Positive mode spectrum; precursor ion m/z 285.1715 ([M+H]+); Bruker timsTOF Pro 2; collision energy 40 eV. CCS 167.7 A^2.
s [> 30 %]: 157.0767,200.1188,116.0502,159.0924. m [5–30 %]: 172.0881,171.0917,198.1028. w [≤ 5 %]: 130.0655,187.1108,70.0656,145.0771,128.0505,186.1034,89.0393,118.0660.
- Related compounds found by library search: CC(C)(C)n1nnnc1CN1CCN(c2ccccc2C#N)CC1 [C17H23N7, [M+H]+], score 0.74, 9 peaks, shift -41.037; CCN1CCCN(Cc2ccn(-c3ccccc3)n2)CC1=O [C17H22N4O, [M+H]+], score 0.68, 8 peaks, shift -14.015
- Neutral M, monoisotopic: 284.1637
- Give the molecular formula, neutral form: C16H20N4O
- Molecular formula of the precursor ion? C16H21N4O+
- Give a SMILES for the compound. Cc1nc(CN(C)CC(=O)NC2CC2)nc2ccccc12
- Can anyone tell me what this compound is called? N-cyclopropyl-2-{methyl[(4-methylquinazolin-2-yl)methyl]amino}acetamide
